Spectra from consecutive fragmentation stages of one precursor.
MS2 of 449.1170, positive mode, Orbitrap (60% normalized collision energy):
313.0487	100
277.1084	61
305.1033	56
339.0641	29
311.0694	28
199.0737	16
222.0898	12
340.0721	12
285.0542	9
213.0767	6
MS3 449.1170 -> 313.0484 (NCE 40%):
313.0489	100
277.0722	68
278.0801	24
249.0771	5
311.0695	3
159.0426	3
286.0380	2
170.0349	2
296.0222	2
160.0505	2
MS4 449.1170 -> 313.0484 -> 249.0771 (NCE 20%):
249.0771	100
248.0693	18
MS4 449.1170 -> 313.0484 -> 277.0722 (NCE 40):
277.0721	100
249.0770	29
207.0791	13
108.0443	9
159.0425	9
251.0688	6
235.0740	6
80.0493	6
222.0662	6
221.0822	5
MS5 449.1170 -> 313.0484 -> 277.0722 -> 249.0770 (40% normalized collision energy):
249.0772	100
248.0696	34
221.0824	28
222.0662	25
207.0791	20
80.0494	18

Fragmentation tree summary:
C24H19ClFN4O2+ -(C9H9F)-> C15H10ClN4O2+ -(CHClO)-> C14H9N4O+
C24H19ClFN4O2+ -(C9H9F)-> C15H10ClN4O2+ -(ClH)-> C15H9N4O2+ -(CO)-> C14H9N4O+
Q: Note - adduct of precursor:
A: [M+H]+
Q: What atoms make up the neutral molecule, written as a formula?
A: C24H18ClFN4O2
Q: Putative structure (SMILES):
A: C=CC(=O)Nc1ccc2ncnc(Nc3ccc(OCc4cccc(F)c4)c(Cl)c3)c2c1
Q: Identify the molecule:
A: Allitinib
